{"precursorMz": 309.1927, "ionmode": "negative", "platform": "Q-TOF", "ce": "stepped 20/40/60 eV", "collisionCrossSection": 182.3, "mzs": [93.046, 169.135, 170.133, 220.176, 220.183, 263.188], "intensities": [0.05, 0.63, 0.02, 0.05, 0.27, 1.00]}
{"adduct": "[M+HCOO]-", "formula": "C14H24N4O", "fragments": "263.188 C14H23N4O-, 169.135 C9H17N2O-, 93.046 C5H5N2-", "smiles": "Cc1n[nH]cc1CNC(=O)NCC1CCC(C)CC1", "name": "3-[(3-methyl-1H-pyrazol-4-yl)methyl]-1-[(4-methylcyclohexyl)methyl]urea"}
